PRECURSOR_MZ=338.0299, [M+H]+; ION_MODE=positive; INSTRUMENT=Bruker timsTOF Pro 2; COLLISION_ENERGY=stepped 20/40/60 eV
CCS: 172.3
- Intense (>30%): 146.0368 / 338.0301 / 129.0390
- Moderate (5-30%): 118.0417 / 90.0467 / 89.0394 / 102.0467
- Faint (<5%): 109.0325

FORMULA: C15H9F2NO4S
SMILES: S(=O)(=O)(Nc1c(F)cccc1F)c1ccc2oc(=O)ccc2c1
NAME: N-(2,6-difluorophenyl)-2-oxo-2H-chromene-6-sulfonamide
